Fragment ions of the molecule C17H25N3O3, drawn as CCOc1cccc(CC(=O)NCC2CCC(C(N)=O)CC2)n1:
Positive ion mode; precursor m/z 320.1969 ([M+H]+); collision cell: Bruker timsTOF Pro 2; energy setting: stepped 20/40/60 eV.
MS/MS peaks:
# > 30 %
136.076 [C8H10NO+]; 320.198 [C17H26N3O3+]
# 5–30 %
80.050 [C5H6N+]; 95.086 [C7H11+]; 108.045 [C6H6NO+]; 136.040 [C7H6NO2+]; 140.108 [C8H14NO+]; 164.072 [C9H10NO2+]; 247.145 [C14H19N2O2+]; 275.176 [C16H23N2O2+]; 303.171 [C17H23N2O3+]
# ≤ 5 %
81.034 [C5H5O+]; 93.070 [C7H9+]; 163.087 [C9H11N2O+]; 275.141 [C15H19N2O3+]; 292.167 [C15H22N3O3+]
